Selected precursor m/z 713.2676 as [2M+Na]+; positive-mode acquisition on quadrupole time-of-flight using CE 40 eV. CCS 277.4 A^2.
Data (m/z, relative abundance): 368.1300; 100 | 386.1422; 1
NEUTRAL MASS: 345.1399
FORMULA: C19H23NO3S
